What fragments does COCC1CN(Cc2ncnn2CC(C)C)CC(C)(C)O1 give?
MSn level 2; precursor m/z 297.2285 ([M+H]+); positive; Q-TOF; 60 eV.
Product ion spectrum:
m/z 70.0659; ab 20; assignment C4H8N+ | m/z 82.0654; ab 15; assignment C5H8N+ | m/z 84.0814; ab 100; assignment C5H10N+ | m/z 85.0888; ab 41; assignment C5H11N+ | m/z 98.0970; ab 90; assignment C6H12N+ | m/z 127.0998; ab 17 | m/z 140.1078; ab 14; assignment C8H14NO+ | m/z 172.1340; ab 34; assignment C9H18NO2+
